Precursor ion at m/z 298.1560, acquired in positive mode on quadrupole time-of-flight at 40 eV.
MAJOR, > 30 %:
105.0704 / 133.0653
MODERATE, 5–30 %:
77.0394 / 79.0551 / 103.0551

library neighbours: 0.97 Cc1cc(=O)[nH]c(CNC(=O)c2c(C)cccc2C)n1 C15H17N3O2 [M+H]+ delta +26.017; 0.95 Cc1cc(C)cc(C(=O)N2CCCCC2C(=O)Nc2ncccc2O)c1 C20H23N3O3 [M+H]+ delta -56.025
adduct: [M+H]+
neutral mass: 297.1477
formula: C17H19N3O2
precursor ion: C17H20N3O2+
fragments: 133.0653 C9H9O+; 105.0704 C8H9+; 77.0394 C6H5+
smiles: Cc1cccc(C(=O)NCc2cc(=O)[nH]c(C3CC3)n2)c1C
name: N-[(2-cyclopropyl-6-oxo-1,6-dihydropyrimidin-4-yl)methyl]-2,3-dimethylbenzamide
